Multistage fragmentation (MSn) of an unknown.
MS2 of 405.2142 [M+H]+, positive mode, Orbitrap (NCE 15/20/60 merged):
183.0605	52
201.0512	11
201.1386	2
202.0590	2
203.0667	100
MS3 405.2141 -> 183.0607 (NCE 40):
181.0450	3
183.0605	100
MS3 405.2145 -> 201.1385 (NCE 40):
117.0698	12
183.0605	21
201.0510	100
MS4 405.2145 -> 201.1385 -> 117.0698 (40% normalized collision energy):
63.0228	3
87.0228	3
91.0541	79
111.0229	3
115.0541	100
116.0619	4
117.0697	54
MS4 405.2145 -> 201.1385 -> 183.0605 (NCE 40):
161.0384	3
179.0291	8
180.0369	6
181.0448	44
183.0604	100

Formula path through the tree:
C26H27F2N2+ -(C13H19FN2)-> C13H8F+
C26H27F2N2+ -(C13H10F2)-> C13H17N2+ -(C4H8N2)-> C9H9+
Based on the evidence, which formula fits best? C26H26F2N2
State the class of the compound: Benzenoids > Benzene and substituted derivatives > Diphenylmethanes
Deduced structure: Fc1ccc(C(c2ccc(F)cc2)N2CCN(CC=Cc3ccccc3)CC2)cc1
Compound: flunarizine
